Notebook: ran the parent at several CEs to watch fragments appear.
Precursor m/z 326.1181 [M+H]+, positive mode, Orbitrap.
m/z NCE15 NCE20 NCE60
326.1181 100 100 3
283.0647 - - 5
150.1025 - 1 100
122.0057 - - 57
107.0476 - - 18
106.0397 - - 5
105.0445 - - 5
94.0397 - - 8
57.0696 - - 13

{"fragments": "57.0696 C4H9+", "formula": "C15H15N7S", "smiles": "c1(CC(C)C)cc(-c2nnc3sc(-c4ccncc4)nn23)n[nH]1"}
